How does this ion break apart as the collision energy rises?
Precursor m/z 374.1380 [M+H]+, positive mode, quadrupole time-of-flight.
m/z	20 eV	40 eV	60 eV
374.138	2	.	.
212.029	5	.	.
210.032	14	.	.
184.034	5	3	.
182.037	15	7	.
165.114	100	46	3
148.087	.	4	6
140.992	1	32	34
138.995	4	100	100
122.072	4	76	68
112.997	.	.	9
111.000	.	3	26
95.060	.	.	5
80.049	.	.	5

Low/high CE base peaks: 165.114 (C8H13N4+) / 138.995 (C7H4ClO+).
Top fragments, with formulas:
210.032 C10H9ClNO2+; 182.037 C9H9ClNO+; 165.114 C8H13N4+; 138.995 C7H4ClO+; 122.072 C6H8N3+; 111.000 C6H4Cl+
Top-ranked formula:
C18H20ClN5O2
Write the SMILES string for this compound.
C1CN(C(=O)C(C)NC(=O)c2ccccc2Cl)CCN1c1ncccn1
Identify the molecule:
2-chloro-N-{1-oxo-1-[4-(pyrimidin-2-yl)piperazin-1-yl]propan-2-yl}benzamide
